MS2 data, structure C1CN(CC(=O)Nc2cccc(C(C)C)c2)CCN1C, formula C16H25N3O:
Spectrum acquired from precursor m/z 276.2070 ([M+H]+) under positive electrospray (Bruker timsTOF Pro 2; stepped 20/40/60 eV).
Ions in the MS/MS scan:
    peak 113.108 I=1000
    peak 276.208 I=753
    peak 70.066 I=482
    peak 98.085 I=147
